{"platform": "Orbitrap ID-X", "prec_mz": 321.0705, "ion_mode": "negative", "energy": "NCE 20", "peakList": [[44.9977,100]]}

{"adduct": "[M+HCOO]-", "formula": "C11H11F3N2O3", "smiles": "O=C(c1ccnc(OCC(F)(F)F)c1)N1CC(O)C1"}
